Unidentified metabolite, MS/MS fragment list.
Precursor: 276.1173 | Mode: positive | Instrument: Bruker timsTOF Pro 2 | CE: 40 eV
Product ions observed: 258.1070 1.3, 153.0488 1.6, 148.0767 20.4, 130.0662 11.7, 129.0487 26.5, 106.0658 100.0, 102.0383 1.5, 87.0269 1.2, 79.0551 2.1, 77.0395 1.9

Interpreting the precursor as [M+H]+ gives M = 276.1173 - 1.0073, i.e. 275.1100 Da.
26 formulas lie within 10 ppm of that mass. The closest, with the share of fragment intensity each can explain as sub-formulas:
C11H18FN3O2S -1.3 ppm, 100%
C14H17N3OS +2.9 ppm, 100%
C11H15F2N3O3 +6.8 ppm, 98%
C7H14FN9S +8.5 ppm, 99%
Fragment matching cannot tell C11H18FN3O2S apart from C14H17N3OS; the correct formula is C14H17N3OS (+2.9 ppm, RDBE 8).
Main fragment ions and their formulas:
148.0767 C9H10NO+, loss of C5H8N2S
130.0662 C9H8N+, loss of C5H10N2OS
129.0487 C5H9N2S+, loss of C9H9NO
106.0658 C7H8N+, loss of C7H10N2OS
Portions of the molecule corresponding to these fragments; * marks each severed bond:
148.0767 *Cc1ccccc1NC(C)=O
129.0487 *Nc1ncc(CC)s1
What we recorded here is N-(2-{[(5-ethyl-1,3-thiazol-2-yl)amino]methyl}phenyl)acetamide, with formula C14H17N3OS and SMILES CCc1cnc(NCc2ccccc2NC(C)=O)s1.
